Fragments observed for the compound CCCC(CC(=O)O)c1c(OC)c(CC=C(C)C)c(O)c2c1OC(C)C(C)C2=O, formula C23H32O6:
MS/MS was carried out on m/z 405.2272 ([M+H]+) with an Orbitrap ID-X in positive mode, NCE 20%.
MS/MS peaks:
s above 30% of base peak: 349.165 [C19H25O6+]
m 5-30%: 331.154 [C19H23O5+] 345.206 [C21H29O4+] 387.217 [C23H31O5+]
w below 5%: 275.092 [C15H15O5+] 289.144 [C17H21O4+] 303.160 [C18H23O4+] 317.139 [C18H21O5+]
